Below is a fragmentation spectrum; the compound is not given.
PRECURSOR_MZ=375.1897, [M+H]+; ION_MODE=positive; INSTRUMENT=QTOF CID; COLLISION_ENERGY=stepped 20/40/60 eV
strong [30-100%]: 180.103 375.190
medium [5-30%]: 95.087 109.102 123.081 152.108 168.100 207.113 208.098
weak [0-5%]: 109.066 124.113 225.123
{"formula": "C18H25F3N2O3", "smiles": "C1CCCC2(C1)CC(=O)N(CC(=O)NC1CCCC(C(F)(F)F)C1)C2=O"}
